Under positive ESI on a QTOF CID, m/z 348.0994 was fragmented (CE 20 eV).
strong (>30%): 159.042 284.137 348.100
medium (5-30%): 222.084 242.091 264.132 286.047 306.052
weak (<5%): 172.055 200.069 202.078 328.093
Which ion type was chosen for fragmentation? [M+H]+. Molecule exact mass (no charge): 347.0915. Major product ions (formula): 328.093 C14H16F2N3O2S+, 306.052 C11H11F3N3O2S+, 286.047 C11H10F2N3O2S+, 159.042 C8H6F3+. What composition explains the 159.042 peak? C8H6F3+. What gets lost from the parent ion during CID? FH (hydrogen fluoride) to 328.093; C3H6 (propene) to 306.052. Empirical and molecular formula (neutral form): C14H16F3N3O2S. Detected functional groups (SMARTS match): benzene ring, trifluoromethyl. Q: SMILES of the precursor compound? CCCn1c(C)nnc1S(=O)(=O)Cc1ccccc1C(F)(F)F. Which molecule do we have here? 3-methyl-4-propyl-5-{[2-(trifluoromethyl)phenyl]methanesulfonyl}-4H-1,2,4-triazole.
